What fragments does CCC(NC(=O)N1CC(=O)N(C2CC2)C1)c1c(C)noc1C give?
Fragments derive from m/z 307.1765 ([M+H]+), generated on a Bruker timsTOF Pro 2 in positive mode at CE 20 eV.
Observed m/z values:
mass/charge, rel. int.
70.0655, 522
96.0807, 27
98.0601, 43
99.0916, 52
127.0872, 999
138.0920, 370
141.0663, 23
153.0671, 46
181.0978, 76
210.1239, 114
307.1769, 166
